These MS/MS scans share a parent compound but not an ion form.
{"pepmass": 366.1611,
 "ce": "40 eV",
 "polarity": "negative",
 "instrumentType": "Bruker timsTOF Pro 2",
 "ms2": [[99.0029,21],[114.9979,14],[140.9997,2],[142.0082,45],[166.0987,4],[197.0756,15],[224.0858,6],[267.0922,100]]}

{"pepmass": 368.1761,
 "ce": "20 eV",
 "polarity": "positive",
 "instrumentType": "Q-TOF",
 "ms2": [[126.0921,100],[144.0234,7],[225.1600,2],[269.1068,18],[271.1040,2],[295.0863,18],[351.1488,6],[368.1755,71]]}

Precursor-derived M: 367.1684 from 366.1611 as [M-H]-; 367.1688 from 368.1761 as [M+H]+.
What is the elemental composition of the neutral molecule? C16H25N5O3S
Exercise: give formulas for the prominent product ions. from the [M-H]- precursor, 267.0922 C11H15N4O2S-, 224.0858 C10H14N3OS-, 197.0756 C9H13N2OS-, 142.0082 C4H4N3OS-, 99.0029 C3H3N2S-
Elucidated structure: C(=O)(CC1CCCN(C(=O)NCC(C)C)C1)Nc1ncc(C(N)=O)s1
